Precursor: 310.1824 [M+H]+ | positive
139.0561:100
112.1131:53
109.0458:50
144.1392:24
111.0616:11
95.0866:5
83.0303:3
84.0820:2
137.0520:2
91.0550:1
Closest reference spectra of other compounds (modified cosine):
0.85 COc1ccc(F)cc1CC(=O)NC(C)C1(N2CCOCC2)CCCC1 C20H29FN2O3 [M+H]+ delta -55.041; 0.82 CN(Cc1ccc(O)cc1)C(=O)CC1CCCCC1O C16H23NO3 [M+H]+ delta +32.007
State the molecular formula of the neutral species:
C17H24FNO3
What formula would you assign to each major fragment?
144.1392 C8H18NO+, 139.0561 C8H8FO+, 112.1131 C7H14N+, 111.0616 C7H8F+, 109.0458 C7H6F+
Loss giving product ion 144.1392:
C9H7FO2
Determine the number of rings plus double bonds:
6
What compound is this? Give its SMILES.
COCC1CCCCN(C(=O)Cc2cc(F)ccc2OC)C1
Record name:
2-(5-fluoro-2-methoxyphenyl)-1-[3-(methoxymethyl)azepan-1-yl]ethan-1-one
MS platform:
Bruker timsTOF Pro 2
Energy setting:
40 eV
Collision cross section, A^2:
168.2
